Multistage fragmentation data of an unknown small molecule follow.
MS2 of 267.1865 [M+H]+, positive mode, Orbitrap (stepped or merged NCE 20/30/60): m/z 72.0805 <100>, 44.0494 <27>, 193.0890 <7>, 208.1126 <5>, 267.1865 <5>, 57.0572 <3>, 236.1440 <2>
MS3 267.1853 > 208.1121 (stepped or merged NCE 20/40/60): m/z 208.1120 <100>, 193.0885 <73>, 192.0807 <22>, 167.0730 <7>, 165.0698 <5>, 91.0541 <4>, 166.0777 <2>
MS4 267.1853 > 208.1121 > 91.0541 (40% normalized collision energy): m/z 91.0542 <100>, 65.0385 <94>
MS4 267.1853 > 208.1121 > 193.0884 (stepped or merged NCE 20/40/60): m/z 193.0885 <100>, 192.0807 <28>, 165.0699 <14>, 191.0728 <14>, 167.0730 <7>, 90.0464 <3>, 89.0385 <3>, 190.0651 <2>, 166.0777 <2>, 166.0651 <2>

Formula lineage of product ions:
C18H23N2+ -(C3H9N)-> C15H14N+ -(C8H7N)-> C7H7+
C18H23N2+ -(C3H9N)-> C15H14N+ -(CH3)-> C14H11N+
{"formula": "C18H22N2", "class": "Benzazepines / Dibenzazepines", "name": "desipramine", "smiles": "CNCCCN1c2ccccc2CCc2ccccc21"}
